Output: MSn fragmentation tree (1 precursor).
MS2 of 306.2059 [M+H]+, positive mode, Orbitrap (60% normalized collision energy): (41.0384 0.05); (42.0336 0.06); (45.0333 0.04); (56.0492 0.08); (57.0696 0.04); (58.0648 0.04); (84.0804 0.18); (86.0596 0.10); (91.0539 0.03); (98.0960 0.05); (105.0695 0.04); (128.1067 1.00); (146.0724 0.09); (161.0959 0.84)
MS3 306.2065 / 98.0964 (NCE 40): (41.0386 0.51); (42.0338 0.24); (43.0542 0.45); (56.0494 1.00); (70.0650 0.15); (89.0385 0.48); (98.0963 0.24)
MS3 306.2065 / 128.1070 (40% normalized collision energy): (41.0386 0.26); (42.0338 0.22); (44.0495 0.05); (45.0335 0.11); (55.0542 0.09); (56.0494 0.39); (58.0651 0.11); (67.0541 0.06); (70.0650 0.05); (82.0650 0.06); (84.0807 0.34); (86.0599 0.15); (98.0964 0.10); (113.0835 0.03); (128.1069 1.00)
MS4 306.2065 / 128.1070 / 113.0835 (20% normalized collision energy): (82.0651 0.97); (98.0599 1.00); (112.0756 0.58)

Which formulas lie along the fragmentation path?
C18H28NO3+, minus C12H16O3 gives C6H12N+
C18H28NO3+, minus C11H14O2 gives C7H14NO+, minus CH3 gives C6H11NO+
FORMULA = C18H27NO3
NAME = 1-(morpholin-4-yl)propan-2-yl 4-tert-butylbenzoate
SMILES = CC(CN1CCOCC1)OC(=O)c1ccc(C(C)(C)C)cc1
